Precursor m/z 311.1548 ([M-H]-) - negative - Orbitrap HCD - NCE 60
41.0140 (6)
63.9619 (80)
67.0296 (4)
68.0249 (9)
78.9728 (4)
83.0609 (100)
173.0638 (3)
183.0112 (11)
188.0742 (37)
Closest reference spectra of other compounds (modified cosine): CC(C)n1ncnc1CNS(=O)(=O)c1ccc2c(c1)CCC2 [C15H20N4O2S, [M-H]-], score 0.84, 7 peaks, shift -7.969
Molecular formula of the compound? C14H24N4O2S
Which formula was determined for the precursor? C14H23N4O2S-
What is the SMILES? CC(C)n1ncnc1CNS(=O)(=O)CC12CCC(CC1)C2
